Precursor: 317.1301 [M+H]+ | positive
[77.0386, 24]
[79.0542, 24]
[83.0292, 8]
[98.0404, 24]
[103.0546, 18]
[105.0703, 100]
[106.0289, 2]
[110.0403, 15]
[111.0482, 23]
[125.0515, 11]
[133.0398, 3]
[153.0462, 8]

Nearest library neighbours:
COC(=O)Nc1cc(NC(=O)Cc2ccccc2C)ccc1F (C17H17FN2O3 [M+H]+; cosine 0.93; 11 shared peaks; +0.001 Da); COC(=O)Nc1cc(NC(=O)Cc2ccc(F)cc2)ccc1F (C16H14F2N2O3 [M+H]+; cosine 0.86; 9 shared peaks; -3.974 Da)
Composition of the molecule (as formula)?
C17H17FN2O3
Identify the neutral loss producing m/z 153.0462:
C10H12O2
Groups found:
amide, methoxy, carbamate, benzene ring, aryl fluoride
Enter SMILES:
COC(=O)Nc1cc(NC(=O)Cc2ccc(C)cc2)ccc1F
Instrument:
Bruker timsTOF Pro 2
Which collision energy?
60 eV
Collision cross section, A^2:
176.2
